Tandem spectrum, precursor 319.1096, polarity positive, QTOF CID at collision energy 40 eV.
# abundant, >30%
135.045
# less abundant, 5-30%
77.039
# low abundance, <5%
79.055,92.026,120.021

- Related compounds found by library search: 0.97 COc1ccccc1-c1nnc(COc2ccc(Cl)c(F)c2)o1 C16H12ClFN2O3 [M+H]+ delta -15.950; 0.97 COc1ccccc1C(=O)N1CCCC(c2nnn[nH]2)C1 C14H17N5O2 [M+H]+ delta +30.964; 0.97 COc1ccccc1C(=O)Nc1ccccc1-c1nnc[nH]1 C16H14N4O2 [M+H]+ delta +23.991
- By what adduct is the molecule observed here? [M+H]+
- Neutral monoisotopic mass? 318.1016
- Which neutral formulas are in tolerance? C9H15FN8O2S (+0.2 ppm), C12H22F3O2PS (-2.2 ppm), C16H15FN2O4 (+2.3 ppm), C12H24Cl2O5 (+7.1 ppm), C16H18ClF3O (+7.8 ppm); 68 CHNOPSFCl formulas within 10 ppm
- Which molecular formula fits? C16H15FN2O4
- 2D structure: COC(=O)Nc1cc(NC(=O)c2ccccc2OC)ccc1F
